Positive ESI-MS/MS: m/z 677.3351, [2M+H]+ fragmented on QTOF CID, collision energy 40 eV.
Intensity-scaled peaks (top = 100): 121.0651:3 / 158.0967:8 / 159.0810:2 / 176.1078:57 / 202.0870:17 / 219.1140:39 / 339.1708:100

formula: C20H22N2O3
smiles: CC(NC(=O)N1CCC2(C1)OCc1ccccc12)c1cccc(O)c1
